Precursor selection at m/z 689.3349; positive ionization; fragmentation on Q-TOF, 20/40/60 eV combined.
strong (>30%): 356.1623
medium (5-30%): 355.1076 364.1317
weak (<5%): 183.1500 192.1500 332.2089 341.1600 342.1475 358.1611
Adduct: [2M+Na]+
Formula: C14H27N3O4S
Groups: sulfonamide, urea, piperidine, morpholine
Smiles: CCN(CC)C(=O)N1CCCC(S(=O)(=O)N2CCOCC2)C1
